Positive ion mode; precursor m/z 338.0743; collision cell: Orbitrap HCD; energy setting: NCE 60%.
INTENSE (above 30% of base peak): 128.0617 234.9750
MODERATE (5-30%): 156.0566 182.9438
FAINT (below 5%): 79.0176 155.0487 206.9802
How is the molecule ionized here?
[M+H]+
Which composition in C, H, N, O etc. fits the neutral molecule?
C16H20BrNO2
Functional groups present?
secondary amine; benzene ring; furan; aryl bromide
Inferred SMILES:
CCOCCCNCc1ccc(-c2ccc(Br)cc2)o1
